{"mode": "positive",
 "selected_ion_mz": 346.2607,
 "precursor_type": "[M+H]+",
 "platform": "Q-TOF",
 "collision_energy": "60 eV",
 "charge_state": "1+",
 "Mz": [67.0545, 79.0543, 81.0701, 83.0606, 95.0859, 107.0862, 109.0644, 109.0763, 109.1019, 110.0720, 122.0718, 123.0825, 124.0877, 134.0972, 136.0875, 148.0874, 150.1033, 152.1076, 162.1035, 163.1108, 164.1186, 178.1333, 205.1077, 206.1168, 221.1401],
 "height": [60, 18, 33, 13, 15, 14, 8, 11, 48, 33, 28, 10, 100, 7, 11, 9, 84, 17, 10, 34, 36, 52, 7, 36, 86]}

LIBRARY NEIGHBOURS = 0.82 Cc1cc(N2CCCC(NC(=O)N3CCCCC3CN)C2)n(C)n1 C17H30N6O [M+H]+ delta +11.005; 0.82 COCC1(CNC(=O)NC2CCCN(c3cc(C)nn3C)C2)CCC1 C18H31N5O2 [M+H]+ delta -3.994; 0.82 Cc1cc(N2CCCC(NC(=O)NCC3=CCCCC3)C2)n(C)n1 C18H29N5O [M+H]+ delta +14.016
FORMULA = C19H31N5O
PRECURSOR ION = C19H32N5O+
GROUPS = urea; piperidine; pyrrolidine; pyrazole
SMILES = Cc1cc(N2CCCC(NC(=O)N3CCC4CCCCC43)C2)n(C)n1
